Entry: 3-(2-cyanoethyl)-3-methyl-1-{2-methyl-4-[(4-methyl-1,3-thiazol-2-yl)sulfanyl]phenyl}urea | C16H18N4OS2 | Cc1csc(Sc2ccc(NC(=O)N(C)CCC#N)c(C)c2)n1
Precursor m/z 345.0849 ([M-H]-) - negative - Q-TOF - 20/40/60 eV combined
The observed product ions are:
W, below 5%:
220.0146 [C10H8N2S2-], 292.0588 [C13H14N3OS2-]
S, above 30% of base peak:
98.0074 [C4H4NS-], 235.0367 [C11H11N2S2-]
Ion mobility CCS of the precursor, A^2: 188.9
